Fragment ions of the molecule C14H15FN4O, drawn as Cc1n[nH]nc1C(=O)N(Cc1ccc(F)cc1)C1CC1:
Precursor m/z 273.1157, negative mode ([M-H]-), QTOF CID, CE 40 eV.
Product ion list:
strong (>30%): 65.9987 92.0510 94.0659 95.0299 108.0329 109.0282 121.0441
medium (5-30%): 134.0422
